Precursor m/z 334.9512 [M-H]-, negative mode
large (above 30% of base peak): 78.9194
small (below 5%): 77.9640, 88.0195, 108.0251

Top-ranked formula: C10H10BrFN2O3S. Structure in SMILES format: NC(=O)C1(NS(=O)(=O)c2cc(F)ccc2Br)CC1. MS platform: Bruker timsTOF Pro 2. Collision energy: 60 eV. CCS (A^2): 155.7.
